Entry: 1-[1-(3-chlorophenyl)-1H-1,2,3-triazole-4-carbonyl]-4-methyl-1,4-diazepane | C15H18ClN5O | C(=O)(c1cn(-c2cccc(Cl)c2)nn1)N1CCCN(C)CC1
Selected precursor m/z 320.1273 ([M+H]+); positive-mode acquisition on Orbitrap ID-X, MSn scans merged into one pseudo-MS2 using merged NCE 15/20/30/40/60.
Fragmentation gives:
58.0649	10 C3H8N+
70.0285	5 C3H4NO+
70.0649	10 C4H8N+
84.0805	5 C5H10N+
98.0837	7 C5H10N2+
113.0707	11 C5H9N2O+
113.1071	35 C6H13N2+
117.0571	9
145.0521	6
178.0054	10
180.0210	55
320.1273	100 C15H19ClN5O+
